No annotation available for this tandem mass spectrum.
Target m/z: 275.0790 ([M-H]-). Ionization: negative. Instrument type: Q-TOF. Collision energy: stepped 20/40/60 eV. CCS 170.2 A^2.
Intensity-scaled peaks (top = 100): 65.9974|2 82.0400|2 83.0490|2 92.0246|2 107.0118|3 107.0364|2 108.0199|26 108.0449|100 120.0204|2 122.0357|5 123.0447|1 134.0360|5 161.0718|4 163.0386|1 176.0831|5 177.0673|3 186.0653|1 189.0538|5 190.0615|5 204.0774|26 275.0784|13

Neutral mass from [M-H]-: 275.0790 + 1.0073 = 276.0863 Da.
Mass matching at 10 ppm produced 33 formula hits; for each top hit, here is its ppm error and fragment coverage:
C12H12N4O4 +1.5 ppm, 96%
C9H13FN4O5 -2.6 ppm, 78%
C7H13ClN8O2 +4.6 ppm, 91%
C10H9FN8O -7.5 ppm, 92%
C12H12F4N2O -8.3 ppm, 90%
The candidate C12H12N4O4 wins on explained fragment intensity; error +1.5 ppm, RDBE 9.
Product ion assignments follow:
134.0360 C6H4N3O-, loss of C6H7NO3
122.0357 C5H4N3O-, loss of C7H7NO3
108.0449 C6H6NO-, loss of C6H5N3O3
108.0199 C4H2N3O-, loss of C8H9NO3
All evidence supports C12H12N4O4 with the connectivity C1(c2cc(C(=O)Nc3cnn(CC(=O)O)c3)no2)CC1.
